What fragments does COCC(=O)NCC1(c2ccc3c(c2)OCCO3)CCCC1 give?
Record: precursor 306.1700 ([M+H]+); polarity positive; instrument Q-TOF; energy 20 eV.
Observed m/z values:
#ProductMz, height, Annotation
81.0707, 7, C6H9+
90.0557, 27, C3H8NO2+
102.0557, 5, C4H8NO2+
110.0971, 3, C7H12N+
149.0602, 100, C9H9O2+
170.1180, 39, C9H16NO2+
217.1228, 44, C14H17O2+
306.1705, 18, C17H24NO4+
Collision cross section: 171.7
